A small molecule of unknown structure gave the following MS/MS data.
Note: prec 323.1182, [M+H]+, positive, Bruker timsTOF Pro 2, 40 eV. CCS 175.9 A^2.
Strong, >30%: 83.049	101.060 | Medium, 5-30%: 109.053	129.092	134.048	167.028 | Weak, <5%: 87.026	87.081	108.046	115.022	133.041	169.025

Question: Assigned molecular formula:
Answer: C14H18N4O3S
Question: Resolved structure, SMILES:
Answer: CCOC(=O)CCC(C)Sc1nnnn1-c1ccc(O)cc1
